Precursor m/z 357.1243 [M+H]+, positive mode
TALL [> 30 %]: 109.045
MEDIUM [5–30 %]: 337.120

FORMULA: C19H17FN2O4
PRECURSOR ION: C19H18FN2O4+
SMILES: Cn1cc(OCc2ccc(F)cc2)c(=O)cc1C(=O)NCc1ccco1
INSTRUMENT: Orbitrap ID-X
COLLISION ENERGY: NCE 30%
